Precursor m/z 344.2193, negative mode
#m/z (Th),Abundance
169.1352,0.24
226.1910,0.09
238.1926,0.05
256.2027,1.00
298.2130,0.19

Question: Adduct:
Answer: [M+HCOO]-
Question: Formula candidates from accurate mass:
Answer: C15H29N3O3 (+0.7 ppm), C13H26FN7 (-7.6 ppm), C15H29F4N (-8.4 ppm), C13H28F3N3O (+8.9 ppm), C11H25N9O (+9.7 ppm); 6 CHNOPSFCl formulas within 10 ppm
Question: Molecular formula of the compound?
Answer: C15H29N3O3
Question: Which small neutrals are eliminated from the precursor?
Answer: CH2O2 (formic acid from the adduct) to 298.2130
Question: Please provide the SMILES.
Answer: CC(=O)NC(C(=O)NCC(C)(C)N1CCOCC1)C(C)C
Question: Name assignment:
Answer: 2-acetamido-3-methyl-N-[2-methyl-2-(morpholin-4-yl)propyl]butanamide
Question: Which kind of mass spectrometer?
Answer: Bruker timsTOF Pro 2
Question: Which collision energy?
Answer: 40 eV
Question: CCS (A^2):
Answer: 182.0
